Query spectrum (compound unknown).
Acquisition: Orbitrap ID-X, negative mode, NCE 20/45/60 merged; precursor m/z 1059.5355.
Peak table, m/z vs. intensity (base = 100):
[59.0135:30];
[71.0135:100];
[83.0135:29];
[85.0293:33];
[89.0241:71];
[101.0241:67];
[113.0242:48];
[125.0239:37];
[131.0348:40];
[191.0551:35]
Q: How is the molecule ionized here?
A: [M-H]-
Q: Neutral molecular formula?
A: C52H84O22
Q: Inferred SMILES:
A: CC1(C)CCC2(C(=O)O)C(O)CC3(C)C(=CCC4C5(C)CCC(OC6OC(COC7OCC(O)C(O)C7OC7OCC(O)C(O)C7O)C(O)C(O)C6OC6OC(CO)C(O)C(O)C6O)C(C)(C)C5CCC43C)C2C1
Q: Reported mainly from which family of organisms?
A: Fabaceae
